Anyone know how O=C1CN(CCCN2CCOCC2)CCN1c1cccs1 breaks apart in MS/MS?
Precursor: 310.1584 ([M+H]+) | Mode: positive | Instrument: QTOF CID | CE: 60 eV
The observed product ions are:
ABUNDANT, above 30% of base peak: 100.0762 [C5H10NO+]; 167.0641 [C8H11N2S+]
LESS ABUNDANT, 5-30%: 128.1076 [C7H14NO+]; 126.0375 [C6H8NS+]; 93.0579 [C6H7N+]; 70.0657 [C4H8N+]; 140.0533 [C7H10NS+]; 124.0220 [C6H6NS+]; 97.0112 [C5H5S+]
LOW ABUNDANCE, below 5%: 107.0734 [C7H9N+]; 112.0221 [C5H6NS+]; 72.0812 [C4H10N+]
Ion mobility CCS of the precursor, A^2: 168.0
